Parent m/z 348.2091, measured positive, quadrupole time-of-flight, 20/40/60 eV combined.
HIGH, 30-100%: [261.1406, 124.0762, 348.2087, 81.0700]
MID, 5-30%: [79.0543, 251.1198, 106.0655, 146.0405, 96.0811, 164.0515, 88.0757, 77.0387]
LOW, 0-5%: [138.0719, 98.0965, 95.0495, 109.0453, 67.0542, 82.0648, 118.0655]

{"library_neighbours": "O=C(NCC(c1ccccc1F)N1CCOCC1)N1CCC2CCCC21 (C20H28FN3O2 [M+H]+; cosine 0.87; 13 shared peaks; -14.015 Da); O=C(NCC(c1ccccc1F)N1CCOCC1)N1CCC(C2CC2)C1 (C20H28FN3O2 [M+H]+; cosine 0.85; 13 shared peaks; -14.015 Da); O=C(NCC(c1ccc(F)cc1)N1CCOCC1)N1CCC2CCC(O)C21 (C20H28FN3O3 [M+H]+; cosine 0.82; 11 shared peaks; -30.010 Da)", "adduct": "[M+H]+", "formula": "C19H26FN3O2", "neutral_losses": "C4H9NO (morpholine) to 261.1406", "diagnostic_ions": "77.0387 = phenyl", "smiles": "O=C(NCC(c1ccccc1F)N1CCOCC1)N1CCC2CC2C1"}
